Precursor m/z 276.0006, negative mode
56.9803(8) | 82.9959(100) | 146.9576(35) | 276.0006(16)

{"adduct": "[M-H]-", "formula": "C9H11NO5S2", "smiles": "O=C(O)C1CC(O)CN1S(=O)(=O)c1cccs1", "name": "4-hydroxy-1-(2-thienylsulfonyl)-2-pyrrolidinecarboxylic acid", "instrument": "Orbitrap ID-X, MSn scans merged into one pseudo-MS2", "collision_energy": "merged NCE 20/30/40/60"}
